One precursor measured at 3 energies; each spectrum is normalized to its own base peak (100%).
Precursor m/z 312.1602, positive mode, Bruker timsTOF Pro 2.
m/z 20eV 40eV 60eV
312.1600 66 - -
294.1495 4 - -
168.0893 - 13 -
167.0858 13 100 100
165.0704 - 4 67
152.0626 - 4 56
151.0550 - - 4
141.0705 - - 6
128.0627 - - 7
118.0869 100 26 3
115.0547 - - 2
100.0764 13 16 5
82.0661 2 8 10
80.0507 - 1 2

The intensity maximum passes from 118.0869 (C5H12NO2+) at low energy to 167.0858 (C13H11+) at high energy.
Precursor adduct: [M+H]+. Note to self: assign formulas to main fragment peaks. 167.0858 C13H11+, 165.0704 C13H9+, 152.0626 C12H8+, 118.0869 C5H12NO2+, 100.0764 C5H10NO+, 82.0661 C5H8N+. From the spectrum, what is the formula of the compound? C19H21NO3. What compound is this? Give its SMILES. c1cc(-c2ccccc2)ccc1CC(=O)N1CC(O)CC1CO. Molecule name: 2-{[1,1'-biphenyl]-4-yl}-1-[(2S,4R)-4-hydroxy-2-(hydroxymethyl)pyrrolidin-1-yl]ethan-1-one.
